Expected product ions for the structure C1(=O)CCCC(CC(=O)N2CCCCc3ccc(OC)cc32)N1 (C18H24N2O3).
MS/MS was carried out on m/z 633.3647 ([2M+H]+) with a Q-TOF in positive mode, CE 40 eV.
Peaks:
30-100% at m/z 317.187 [C18H25N2O3+].
5-30% at m/z 178.123 [C11H16NO+]	220.134 [C13H18NO2+].
0-5% at m/z 135.081 [C9H11O+].
CCS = 236.0
